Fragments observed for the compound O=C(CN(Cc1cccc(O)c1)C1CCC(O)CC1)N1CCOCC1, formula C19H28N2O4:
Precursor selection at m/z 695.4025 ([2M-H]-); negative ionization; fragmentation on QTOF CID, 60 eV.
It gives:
107.0500,19 = C7H7O-
232.1340,2 = C14H18NO2-
347.1976,100 = C19H27N2O4-
